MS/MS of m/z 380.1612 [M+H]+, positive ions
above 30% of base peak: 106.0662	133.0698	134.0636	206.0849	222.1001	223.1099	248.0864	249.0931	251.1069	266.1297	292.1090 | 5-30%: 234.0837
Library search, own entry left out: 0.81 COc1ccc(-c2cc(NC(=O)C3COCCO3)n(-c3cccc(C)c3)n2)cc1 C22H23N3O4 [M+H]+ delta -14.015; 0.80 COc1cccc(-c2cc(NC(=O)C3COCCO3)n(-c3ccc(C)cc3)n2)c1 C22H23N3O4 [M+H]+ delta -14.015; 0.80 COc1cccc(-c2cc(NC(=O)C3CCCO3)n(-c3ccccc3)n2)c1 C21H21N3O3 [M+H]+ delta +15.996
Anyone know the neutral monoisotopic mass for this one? 379.1532
Possible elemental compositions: C21H27ClFNS (+0.7 ppm), C15H27Cl2N5O2 (-0.7 ppm), C21H21N3O4 (+1.9 ppm); 93 CHNOPSFCl formulas within 10 ppm
Molecular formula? C21H21N3O4
Precursor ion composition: C21H22N3O4+
Label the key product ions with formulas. 292.1090 C17H14N3O2+, 266.1297 C16H16N3O+, 206.0849 C14H10N2+
What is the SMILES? c1cccc(-n2nc(-c3cccc(OC)c3)cc2NC(=O)C2COCCO2)c1
Instrument: Bruker timsTOF Pro 2
Collision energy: 60 eV
Collision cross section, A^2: 196.7
